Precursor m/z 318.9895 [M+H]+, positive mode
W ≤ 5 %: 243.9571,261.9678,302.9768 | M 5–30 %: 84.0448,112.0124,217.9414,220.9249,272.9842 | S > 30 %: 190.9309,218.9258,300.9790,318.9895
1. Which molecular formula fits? C11H9BrF2N2O2
2. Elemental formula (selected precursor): C11H10BrF2N2O2+
3. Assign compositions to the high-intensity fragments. 300.9790 C11H8BrF2N2O+, 218.9258 C7H2BrF2O+, 190.9309 C6H2BrF2+
4. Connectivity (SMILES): O=C(NC1CCNC1=O)c1cc(F)cc(Br)c1F
5. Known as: 3-bromo-2,5-difluoro-N-[(3S)-2-oxopyrrolidin-3-yl]benzamide
6. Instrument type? Bruker timsTOF Pro 2
7. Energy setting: 20/40/60 eV combined
8. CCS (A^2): 157.7
